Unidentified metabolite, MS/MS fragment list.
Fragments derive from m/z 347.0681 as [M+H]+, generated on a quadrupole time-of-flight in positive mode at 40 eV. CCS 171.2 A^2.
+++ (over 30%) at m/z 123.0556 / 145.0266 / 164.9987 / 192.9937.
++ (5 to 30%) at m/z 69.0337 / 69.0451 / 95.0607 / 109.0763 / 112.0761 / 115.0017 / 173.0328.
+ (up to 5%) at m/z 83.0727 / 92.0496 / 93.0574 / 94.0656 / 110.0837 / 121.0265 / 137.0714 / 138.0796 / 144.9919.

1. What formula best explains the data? C14H13F3N2O3S
2. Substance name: N-(5-cyclopropyl-3-methyl-1,2-oxazol-4-yl)-3-(trifluoromethyl)benzene-1-sulfonamide
3. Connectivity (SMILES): Cc1noc(C2CC2)c1NS(=O)(=O)c1cccc(C(F)(F)F)c1
